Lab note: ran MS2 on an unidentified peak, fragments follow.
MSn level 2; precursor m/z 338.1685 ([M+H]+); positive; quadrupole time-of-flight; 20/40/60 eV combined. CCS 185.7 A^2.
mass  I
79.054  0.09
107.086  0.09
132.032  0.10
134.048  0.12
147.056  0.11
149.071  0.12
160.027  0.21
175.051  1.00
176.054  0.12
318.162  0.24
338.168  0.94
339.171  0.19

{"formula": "C17H21F2N3O2", "smiles": "COc1cccc2c(C(=O)NCCC3CCC(F)(F)CC3)cnn12"}
